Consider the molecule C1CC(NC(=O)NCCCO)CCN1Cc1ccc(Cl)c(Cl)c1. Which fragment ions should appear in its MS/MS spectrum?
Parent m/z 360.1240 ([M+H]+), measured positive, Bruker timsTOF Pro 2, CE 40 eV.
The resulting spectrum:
Dominant (over 30%) | 158.977
Intermediate (5 to 30%) | 242.050	285.056
CCS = 185.3
